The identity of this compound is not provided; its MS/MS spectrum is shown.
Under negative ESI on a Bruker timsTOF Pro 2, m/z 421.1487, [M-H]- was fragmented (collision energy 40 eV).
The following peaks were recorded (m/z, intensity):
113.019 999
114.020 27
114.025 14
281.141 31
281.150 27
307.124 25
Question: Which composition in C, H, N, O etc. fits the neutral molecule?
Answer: C18H26N6O2S2
Question: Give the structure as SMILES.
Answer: Cc1cnc(NC(=O)NCC2CCCC(CNC(=O)Nc3ncc(C)s3)C2)s1
